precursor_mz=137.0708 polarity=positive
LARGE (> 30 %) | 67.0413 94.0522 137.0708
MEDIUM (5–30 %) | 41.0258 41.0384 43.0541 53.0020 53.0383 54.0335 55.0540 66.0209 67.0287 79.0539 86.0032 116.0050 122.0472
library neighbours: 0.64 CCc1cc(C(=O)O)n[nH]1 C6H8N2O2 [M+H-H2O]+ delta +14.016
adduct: [M+H-H2O]+
formula: C7H10N2O2
precursor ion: C7H9N2O+
fragments: 94.0522 C5H6N2+, 67.0287 C3H3N2+, 66.0209 C3H2N2+
groups: carboxylic acid; pyrazole
smiles: CC(C)c1cc(C(=O)O)n[nH]1
name: 5-isopropyl-1H-pyrazole-3-carboxylic acid
instrument: Orbitrap ID-X
collision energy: stepped or merged NCE 20/45/60
